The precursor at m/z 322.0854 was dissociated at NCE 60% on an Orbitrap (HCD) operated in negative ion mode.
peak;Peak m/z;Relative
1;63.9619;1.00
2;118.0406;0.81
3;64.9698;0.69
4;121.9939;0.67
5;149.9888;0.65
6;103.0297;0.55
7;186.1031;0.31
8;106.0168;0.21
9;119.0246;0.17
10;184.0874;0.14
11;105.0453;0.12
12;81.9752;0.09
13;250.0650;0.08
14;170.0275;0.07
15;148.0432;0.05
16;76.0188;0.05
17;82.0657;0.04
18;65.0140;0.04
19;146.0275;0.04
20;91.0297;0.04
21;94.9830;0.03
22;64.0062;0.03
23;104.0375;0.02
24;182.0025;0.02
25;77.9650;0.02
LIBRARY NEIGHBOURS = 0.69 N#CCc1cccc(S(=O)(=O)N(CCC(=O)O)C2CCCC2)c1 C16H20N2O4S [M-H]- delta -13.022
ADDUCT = [M-H]-
NEUTRAL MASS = 323.0940
CANDIDATE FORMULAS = C15H10FN7O (-1.3 ppm), C10H10F5N7 (+2.8 ppm), C14H17N3O4S (-4.0 ppm), C12H11F2N7O2 (-4.8 ppm), C17H19ClFNS (+5.0 ppm); 32 CHNOPSFCl formulas within 5 ppm
FORMULA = C14H17N3O4S
FRAGMENTS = 121.9939 C5H2N2S-, 64.9698 HO2S-, 63.9619 O2S-
SMILES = c1(S(=O)(=O)N(CCC(=O)O)C2CCCC2)cncc(C#N)c1
